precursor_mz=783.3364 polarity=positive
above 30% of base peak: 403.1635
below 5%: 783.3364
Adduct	[2M+Na]+
Formula	C22H24N2O4
Instrument	Bruker timsTOF Pro 2
Collision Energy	20 eV
Ccs	264.1
